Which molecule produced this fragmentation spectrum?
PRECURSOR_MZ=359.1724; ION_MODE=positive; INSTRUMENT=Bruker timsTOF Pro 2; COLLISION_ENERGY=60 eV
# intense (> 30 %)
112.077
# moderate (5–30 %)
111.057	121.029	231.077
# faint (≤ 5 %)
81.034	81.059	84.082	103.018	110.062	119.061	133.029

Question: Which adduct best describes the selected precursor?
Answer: [M+H]+
Question: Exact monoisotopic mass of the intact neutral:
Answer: 358.1641
Question: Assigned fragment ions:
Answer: 231.077 C12H11N2O3+; 121.029 C7H5O2+; 112.077 C6H10NO+; 111.057 C5H7N2O+; 84.082 C5H10N+
Question: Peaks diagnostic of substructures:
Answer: 84.082 = tetrahydropyridinium (piperidine type)
Question: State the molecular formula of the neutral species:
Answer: C18H22N4O4
Question: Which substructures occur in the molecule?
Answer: amide; lactam; benzene ring
Question: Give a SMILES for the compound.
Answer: CCc1nc(COc2ccc(C(=O)NC3CCN(C)C(=O)C3)cc2)no1
